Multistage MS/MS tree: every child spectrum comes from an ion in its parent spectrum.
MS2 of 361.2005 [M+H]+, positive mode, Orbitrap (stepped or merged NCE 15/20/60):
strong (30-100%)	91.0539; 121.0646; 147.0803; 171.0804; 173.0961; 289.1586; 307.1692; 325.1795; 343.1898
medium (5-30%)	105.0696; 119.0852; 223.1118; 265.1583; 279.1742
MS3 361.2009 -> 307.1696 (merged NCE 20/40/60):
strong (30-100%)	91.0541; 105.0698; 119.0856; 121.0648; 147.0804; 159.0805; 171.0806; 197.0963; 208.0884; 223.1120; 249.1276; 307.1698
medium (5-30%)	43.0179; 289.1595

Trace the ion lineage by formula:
C21H29O5+ -(H6O3)-> C21H23O2+
Predicted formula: C21H28O5
Compound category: Hydroxysteroids
Structure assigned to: prednisolone
Elucidated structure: CC12C=CC(=O)C=C1CCC1C2C(O)CC2(C)C1CCC2(O)C(=O)CO
